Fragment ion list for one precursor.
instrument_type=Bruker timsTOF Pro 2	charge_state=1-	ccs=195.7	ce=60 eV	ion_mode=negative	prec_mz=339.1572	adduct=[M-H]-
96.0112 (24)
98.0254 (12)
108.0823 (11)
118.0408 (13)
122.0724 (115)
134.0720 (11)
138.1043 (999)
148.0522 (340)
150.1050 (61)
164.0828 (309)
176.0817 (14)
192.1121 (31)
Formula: C17H20N6O2
Smiles: CC(C)(C)c1cc(NC(=O)CCc2nc(-c3cccnc3)no2)[nH]n1
